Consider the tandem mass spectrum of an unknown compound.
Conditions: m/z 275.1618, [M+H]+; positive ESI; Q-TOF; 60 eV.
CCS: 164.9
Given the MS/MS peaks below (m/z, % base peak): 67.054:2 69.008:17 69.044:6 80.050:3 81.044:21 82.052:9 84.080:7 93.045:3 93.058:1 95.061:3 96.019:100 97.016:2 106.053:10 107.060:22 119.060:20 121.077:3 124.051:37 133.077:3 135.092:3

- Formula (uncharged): C13H18N6O
- Key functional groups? amide, piperidine, imidazole
- Translate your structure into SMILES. CCn1ncc(C(=O)N2CCCCC2c2ncc[nH]2)n1
